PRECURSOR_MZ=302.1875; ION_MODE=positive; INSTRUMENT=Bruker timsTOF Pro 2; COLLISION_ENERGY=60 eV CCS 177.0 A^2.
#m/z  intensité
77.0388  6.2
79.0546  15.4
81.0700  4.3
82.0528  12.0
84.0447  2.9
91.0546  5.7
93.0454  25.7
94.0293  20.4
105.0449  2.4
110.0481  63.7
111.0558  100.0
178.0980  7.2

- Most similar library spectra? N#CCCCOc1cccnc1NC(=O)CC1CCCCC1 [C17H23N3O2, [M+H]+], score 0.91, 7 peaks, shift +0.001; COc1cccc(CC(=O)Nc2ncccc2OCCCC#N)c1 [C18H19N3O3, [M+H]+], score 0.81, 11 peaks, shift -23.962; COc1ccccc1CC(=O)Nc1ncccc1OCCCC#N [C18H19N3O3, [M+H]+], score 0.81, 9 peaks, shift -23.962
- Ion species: [M+H]+
- Formula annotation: C17H23N3O2
- Best-matching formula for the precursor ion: C17H24N3O2+
- Fragment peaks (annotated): 111.0558 C5H7N2O+, 110.0481 C5H6N2O+, 93.0454 C5H5N2+
- What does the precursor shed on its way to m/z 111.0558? C12H17NO
- What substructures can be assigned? amide; nitrile; pyridine
- Proposed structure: N#CCCCOc1cccnc1NC(=O)CCC1CCCC1
